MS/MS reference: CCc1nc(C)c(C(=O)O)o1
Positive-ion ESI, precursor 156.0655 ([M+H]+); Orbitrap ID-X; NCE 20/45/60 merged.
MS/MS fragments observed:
42.034 (134), 54.034 (33, C3H4N+), 55.018 (28), 56.049 (140, C3H6N+), 57.033 (36), 67.041 (95, C4H5N+), 68.049 (97, C4H6N+), 69.057 (67, C4H7N+), 97.052 (401, C5H7NO+), 112.076 (238, C6H10NO+), 141.042 (88, C6H7NO3+), 156.065 (999, C7H10NO3+)
